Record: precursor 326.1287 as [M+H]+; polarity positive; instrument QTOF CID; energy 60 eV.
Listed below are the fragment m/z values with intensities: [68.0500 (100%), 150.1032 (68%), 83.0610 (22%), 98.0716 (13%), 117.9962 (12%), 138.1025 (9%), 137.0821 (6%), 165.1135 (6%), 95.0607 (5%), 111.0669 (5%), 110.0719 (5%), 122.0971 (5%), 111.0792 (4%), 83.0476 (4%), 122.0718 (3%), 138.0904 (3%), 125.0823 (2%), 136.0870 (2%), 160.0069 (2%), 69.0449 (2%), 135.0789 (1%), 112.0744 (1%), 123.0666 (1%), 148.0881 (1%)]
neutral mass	325.1209
formula	C13H19N5O3S
rdbe	7
smiles	CCc1nc2n(n1)CCCC2NS(=O)(=O)c1c(C)noc1C
